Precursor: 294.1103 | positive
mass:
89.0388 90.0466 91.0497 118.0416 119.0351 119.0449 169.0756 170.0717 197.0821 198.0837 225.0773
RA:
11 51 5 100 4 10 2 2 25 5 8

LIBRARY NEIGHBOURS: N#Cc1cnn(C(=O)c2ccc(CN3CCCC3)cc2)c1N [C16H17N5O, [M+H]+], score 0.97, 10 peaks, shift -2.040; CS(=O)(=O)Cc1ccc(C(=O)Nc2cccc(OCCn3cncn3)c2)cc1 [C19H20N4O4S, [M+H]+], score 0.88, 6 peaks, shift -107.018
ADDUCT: [M+H]+
FORMULA: C14H11N7O
FRAGMENTS: 225.0773 C12H9N4O+; 197.0821 C11H9N4+; 119.0351 C5H3N4+; 90.0466 C7H6+; 89.0388 C7H5+
SMILES: N#Cc1cnn(C(=O)c2ccc(Cn3cncn3)cc2)c1N
INSTRUMENT: Bruker timsTOF Pro 2
COLLISION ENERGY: 40 eV
CCS: 168.2
